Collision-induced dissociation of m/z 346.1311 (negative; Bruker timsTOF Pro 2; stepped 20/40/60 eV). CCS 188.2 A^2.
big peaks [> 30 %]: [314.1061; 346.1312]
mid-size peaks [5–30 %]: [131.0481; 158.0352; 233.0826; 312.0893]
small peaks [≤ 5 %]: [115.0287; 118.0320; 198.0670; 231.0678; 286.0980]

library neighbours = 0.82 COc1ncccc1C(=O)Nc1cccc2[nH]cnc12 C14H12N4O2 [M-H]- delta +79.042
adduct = [M-H]-
neutral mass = 347.1382
candidate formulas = C19H17N5O2 (+0.4 ppm), C12H22F4N3O2P (-0.6 ppm), C16H21ClF3N3 (+2.2 ppm), C15H25NO6S (-5.4 ppm); 60 CHNOPSFCl formulas within 10 ppm
formula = C19H17N5O2
fragments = 314.1061 C18H12N5O-, 312.0893 C18H10N5O-, 198.0670 C11H8N3O-, 158.0352 C8H4N3O-
rdbe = 14
groups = amide; methoxy; benzene ring; pyrazole
smiles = COc1ccccc1-c1nn(C)cc1C(=O)Nc1cccc2cn[nH]c12
